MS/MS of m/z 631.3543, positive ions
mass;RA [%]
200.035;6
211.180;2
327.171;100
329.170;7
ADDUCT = [2M+Na]+
NEUTRAL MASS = 304.1821
FORMULA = C14H28N2O3S
PRECURSOR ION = C28H56N4NaO6S2+
FRAGMENTS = 327.171 C14H28N2NaO3S+, 200.035 C6H11NNaO3S+
GROUPS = sulfone, urea, piperidine
SMILES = CCS(=O)(=O)CC(C)NC(=O)N1CCC(C(C)C)CC1
INSTRUMENT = Bruker timsTOF Pro 2
COLLISION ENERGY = 40 eV
CCS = 254.4
